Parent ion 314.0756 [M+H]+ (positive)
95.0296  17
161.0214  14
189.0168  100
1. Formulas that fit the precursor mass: C8H16FN5O3S2 (+1.5 ppm), C13H10F3N3O3 (+2.9 ppm), C18H13ClFNO (+4.3 ppm), C7H12F5N3O5 (-4.4 ppm), C8H11ClF3N7O (+5.6 ppm); 62 CHNOPSFCl formulas within 10 ppm
2. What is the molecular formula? C13H10F3N3O3
3. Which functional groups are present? amide; benzene ring; pyrimidine; trifluoromethyl
4. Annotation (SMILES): Cc1cc(NC(=O)c2ccc(OC(F)(F)F)cc2)nc(=O)[nH]1
5. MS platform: Bruker timsTOF Pro 2
6. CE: 40 eV
7. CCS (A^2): 170.4
